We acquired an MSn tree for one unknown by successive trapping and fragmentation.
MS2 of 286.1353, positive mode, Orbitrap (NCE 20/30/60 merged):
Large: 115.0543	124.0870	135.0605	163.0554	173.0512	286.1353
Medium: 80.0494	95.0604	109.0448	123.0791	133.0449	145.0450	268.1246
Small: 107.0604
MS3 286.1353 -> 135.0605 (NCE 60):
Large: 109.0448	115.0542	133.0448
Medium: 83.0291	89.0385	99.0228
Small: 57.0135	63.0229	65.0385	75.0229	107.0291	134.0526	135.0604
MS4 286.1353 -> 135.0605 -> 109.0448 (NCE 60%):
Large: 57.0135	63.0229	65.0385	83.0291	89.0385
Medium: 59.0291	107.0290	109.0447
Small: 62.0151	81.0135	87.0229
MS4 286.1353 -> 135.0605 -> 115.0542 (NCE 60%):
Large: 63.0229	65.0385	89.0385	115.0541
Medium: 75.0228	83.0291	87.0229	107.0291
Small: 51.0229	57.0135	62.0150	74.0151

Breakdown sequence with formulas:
C16H17FN3O+ -(C7H9N3O)-> C9H8F+ -(C2H2)-> C7H6F+
C16H17FN3O+ -(C7H9N3O)-> C9H8F+ -(FH)-> C9H7+
1. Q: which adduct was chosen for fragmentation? [M+H]+
2. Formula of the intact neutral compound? C16H16FN3O
3. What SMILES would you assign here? Cc1cc(CNC(=O)C2CC2c2ccc(F)cc2)ncn1
